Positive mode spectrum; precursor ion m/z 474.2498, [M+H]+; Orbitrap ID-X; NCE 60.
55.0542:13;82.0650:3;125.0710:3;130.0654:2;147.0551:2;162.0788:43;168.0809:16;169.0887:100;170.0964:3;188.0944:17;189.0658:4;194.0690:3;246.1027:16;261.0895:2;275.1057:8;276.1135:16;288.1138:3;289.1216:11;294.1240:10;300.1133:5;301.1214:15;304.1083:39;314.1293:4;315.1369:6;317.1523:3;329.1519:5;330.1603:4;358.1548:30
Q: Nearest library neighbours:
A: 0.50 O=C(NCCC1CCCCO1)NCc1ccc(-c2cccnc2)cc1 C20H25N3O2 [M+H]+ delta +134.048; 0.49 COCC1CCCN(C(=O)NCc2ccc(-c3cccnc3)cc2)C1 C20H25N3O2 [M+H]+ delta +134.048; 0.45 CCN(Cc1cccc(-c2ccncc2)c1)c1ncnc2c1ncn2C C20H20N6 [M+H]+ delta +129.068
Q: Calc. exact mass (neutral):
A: 473.2427
Q: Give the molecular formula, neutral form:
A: C27H31N5O3
Q: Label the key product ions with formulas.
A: 358.1548 C22H20N3O2+; 304.1083 C18H14N3O2+; 246.1027 C16H12N3+; 169.0887 C12H11N+; 162.0788 C9H10N2O+
Q: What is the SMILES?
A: COc1cc(C(=O)N2CCC(O)C(N)C2)cc2nc(-c3cc4ccccc4n3CC3CC3)n(C)c12
